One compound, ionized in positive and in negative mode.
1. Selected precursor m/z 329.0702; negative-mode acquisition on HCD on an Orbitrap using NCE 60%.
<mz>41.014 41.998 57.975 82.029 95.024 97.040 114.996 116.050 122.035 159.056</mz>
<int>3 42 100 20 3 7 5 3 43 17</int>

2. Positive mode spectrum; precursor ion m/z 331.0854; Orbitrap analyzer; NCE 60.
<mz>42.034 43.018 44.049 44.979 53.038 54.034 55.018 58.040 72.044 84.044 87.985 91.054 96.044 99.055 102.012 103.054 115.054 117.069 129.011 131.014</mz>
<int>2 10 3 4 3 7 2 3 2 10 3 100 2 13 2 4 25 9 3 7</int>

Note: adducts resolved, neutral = 330.0775 from 329.0702 as [M-H]-; 330.0781 from 331.0854 as [M+H]+.
Question: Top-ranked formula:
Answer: C15H14N4O3S
Question: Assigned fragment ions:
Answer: from the [M+H]+ precursor, 131.014 C3H5N3OS+, 99.055 C4H7N2O+, 91.054 C7H7+, 84.044 C4H6NO+, 43.018 C2H3O+
Question: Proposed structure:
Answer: Cc1cc(NC(=O)CSc2nnc(Cc3ccccc3)o2)no1
